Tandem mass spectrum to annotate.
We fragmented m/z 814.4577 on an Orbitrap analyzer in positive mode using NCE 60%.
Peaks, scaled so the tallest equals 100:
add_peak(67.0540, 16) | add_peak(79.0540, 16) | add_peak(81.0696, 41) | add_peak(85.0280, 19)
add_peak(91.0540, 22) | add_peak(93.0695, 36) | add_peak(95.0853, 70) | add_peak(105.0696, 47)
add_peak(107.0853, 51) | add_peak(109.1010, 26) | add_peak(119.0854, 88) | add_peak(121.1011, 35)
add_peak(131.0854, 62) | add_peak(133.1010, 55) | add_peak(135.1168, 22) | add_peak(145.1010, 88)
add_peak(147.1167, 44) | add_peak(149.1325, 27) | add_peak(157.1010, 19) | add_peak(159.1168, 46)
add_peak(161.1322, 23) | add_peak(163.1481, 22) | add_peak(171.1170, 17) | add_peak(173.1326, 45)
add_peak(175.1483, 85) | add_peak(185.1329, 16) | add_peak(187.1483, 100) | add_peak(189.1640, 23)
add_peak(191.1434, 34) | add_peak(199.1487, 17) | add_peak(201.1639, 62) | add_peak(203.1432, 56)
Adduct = [M+NH4]+
Neutral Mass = 796.4245
Precursor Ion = C41H68NO15+
Fragments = 203.1432 C14H19O+; 201.1639 C15H21+; 187.1483 C14H19+; 175.1483 C13H19+; 145.1010 C11H13+; 131.0854 C10H11+; 119.0854 C9H11+; 95.0853 C7H11+
Formula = C41H64O15
Rdbe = 10
Class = Lipids and lipid-like molecules > Prenol lipids > Terpene glycosides
Np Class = Terpenoids > Triterpenoids > Oleanane triterpenoids
Groups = carboxylic acid; ester; alcohol; glycoside
Name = Dianchinenoside B
Smiles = CC1(C)CCC2(C(=O)OC3OC(CO)C(O)C(O)C3O)C(O)CC3(C)C(=CCC4C5(C)CCC(OC6OCC(O)C(O)C6O)C(C)(C(=O)O)C5CCC43C)C2C1
Reported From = Dianthus chinensis, Dianthus versicolor
